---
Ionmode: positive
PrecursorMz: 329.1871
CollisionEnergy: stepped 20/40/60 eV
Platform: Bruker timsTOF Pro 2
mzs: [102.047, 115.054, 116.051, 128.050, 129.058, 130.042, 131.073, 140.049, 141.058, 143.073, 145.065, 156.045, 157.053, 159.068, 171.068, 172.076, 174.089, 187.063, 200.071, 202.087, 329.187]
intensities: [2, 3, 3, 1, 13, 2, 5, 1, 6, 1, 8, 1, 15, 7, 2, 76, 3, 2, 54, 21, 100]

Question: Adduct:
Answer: [M+H]+
Question: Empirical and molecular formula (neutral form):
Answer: C19H24N2O3
Question: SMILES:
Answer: CCN(CC1CCOC1)C(=O)c1cc2ccc(OC)cc2nc1C
